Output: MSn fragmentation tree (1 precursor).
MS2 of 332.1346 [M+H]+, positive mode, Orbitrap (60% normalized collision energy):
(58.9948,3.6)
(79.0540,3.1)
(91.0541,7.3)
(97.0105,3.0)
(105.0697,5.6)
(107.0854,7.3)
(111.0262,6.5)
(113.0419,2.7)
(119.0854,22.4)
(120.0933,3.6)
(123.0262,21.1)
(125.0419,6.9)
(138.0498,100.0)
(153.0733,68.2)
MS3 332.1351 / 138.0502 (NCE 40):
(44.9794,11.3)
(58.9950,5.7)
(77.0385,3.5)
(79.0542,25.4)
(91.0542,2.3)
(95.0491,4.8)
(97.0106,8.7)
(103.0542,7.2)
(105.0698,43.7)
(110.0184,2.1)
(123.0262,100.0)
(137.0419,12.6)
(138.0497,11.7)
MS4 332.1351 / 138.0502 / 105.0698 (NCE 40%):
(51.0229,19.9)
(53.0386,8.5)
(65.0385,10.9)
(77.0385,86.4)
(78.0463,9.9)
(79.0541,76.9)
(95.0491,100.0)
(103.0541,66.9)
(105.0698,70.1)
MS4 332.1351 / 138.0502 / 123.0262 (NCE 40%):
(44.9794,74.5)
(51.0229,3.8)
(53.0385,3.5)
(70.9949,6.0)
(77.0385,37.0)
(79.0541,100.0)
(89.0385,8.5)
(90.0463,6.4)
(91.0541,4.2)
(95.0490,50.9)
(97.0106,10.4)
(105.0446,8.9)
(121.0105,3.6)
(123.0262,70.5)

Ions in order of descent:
C15H26NO3S2+, minus C7H16NO3S gives C8H10S+, minus HS gives C8H9+
C15H26NO3S2+, minus C7H16NO3S gives C8H10S+, minus CH3 gives C7H7S+
formula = C15H25NO3S2
smiles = CC(C)(C)c1ccc(CNCC2(O)CCS(=O)(=O)CC2)s1
